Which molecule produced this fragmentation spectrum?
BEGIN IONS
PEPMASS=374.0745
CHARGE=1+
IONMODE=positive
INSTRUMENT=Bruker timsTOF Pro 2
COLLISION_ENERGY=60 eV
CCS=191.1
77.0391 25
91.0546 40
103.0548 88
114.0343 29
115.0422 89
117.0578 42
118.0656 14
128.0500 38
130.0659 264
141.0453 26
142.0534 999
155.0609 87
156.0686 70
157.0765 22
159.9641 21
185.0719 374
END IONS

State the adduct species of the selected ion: [M+H]+. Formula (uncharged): C16H15N5O2S2. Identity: N-[5-(ethylsulfanyl)-1,3,4-thiadiazol-2-yl]-1-(3-methylphenyl)-4-oxo-1,4-dihydropyridazine-3-carboxamide. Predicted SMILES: CCSc1nnc(NC(=O)c2nn(-c3cccc(C)c3)ccc2=O)s1.
